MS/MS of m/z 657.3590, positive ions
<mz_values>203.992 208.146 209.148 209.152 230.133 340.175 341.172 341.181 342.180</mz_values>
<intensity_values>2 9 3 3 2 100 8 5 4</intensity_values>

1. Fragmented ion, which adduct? [2M+Na]+
2. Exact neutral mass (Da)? 317.1852
3. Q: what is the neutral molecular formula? C16H23N5O2
4. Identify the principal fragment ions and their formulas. 340.175 C16H23N5NaO2+, 208.146 C11H18N3O+
5. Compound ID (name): (2S,3S)-1-[(3-cyclopropyl-1,2,4-oxadiazol-5-yl)methyl]-3-(5-ethyl-1,3,4-oxadiazol-2-yl)-2-methylpiperidine
6. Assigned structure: c1(CC)nnc(C2CCCN(Cc3nc(C4CC4)no3)C2C)o1
7. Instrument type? Bruker timsTOF Pro 2
8. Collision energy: 40 eV
9. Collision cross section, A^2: 236.4
